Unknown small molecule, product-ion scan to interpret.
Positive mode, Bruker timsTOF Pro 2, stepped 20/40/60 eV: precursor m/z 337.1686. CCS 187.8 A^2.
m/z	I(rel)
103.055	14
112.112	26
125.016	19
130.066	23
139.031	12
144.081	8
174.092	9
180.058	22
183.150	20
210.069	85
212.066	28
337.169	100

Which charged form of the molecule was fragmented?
[M+H]+
Molecular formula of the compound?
C18H25ClN2O2
Groups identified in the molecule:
amide; tertiary amine; benzene ring; morpholine; aryl chloride
Q: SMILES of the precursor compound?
O=C(CN1CCOC(c2ccc(Cl)cc2)C1)N1CCCCCC1
Identify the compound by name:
1-(azepan-1-yl)-2-[(2R)-2-(4-chlorophenyl)morpholin-4-yl]ethan-1-one
